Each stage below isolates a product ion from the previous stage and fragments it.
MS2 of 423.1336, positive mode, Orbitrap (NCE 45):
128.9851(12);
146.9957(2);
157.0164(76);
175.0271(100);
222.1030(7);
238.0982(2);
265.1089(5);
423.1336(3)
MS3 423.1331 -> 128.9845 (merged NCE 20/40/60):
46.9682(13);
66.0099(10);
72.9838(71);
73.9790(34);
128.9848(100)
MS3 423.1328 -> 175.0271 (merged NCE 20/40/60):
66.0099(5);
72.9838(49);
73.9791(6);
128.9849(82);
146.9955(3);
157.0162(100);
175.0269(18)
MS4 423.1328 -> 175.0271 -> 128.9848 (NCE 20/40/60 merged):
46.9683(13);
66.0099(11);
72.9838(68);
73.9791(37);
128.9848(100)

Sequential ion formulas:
C21H20ClN6O2+ -(C17H18N4O)-> C4H2ClN2O+
Which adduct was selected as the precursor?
[M+H]+
Candidate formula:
C21H19ClN6O2
Translate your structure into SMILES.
CCn1cc(Cl)c(C(=O)N2CCc3c(nc4cc(-c5ccccc5)[nH]n4c3=O)C2)n1
